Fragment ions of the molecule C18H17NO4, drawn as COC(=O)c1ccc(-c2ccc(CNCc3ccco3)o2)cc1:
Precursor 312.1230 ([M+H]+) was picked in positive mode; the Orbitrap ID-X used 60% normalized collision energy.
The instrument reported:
faint (below 5%): [51.0228 [C4H3+], 91.0539 [C7H7+], 103.0176 [C7H3O+], 135.0439 [C8H7O2+], 142.0776 [C11H10+], 171.0803 [C12H11O+]]
moderate (5-30%): [79.0175 [C5H3O+], 115.0540 [C9H7+], 127.0540 [C10H7+], 141.0696 [C11H9+], 145.0645 [C10H9O+], 155.0487 [C11H7O+], 156.0567 [C11H8O+], 163.0387, 183.0440 [C12H7O2+]]
intense (above 30% of base peak): [128.0618 [C10H8+], 215.0703 [C13H11O3+]]
